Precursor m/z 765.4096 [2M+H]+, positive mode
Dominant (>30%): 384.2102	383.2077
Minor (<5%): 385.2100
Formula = C21H26N4O3
Instrument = Bruker timsTOF Pro 2
Collision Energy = 20 eV
Ccs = 286.0
